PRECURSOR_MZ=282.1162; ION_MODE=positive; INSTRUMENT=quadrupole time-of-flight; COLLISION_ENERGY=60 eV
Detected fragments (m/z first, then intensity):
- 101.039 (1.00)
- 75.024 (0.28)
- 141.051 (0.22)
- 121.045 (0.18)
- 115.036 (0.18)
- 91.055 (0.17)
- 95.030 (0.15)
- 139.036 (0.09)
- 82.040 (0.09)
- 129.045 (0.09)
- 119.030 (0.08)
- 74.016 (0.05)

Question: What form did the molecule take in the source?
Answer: [M+H]+
Question: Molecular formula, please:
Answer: C12H13F2N5O
Question: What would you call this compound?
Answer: ({1-[1-(3,4-difluorophenyl)ethyl]-1H-1,2,3-triazol-4-yl}methyl)urea
Question: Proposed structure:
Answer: CC(c1ccc(F)c(F)c1)n1cc(CNC(N)=O)nn1
